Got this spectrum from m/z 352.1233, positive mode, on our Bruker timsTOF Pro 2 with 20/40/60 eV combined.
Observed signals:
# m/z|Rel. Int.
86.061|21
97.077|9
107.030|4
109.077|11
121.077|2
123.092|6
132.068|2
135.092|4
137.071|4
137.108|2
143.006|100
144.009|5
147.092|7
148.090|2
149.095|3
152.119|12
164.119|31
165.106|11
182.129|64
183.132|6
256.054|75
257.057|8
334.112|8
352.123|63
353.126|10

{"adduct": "[M+H]+", "formula": "C17H19ClFN3O2", "groups": "amide, benzene ring, pyrazole, aryl fluoride, aryl chloride", "smiles": "Cc1nn(C)cc1C1OCCC1NC(=O)Cc1ccc(F)cc1Cl"}
